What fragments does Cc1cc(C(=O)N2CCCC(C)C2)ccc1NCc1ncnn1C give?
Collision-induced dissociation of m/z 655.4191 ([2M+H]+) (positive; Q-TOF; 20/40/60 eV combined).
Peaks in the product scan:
[84.0574, 3] | [126.0921, 4] | [146.0612, 2] | [229.1084, 22] | [231.1508, 5] | [245.1650, 21] |
[328.2144, 100]
CCS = 251.0
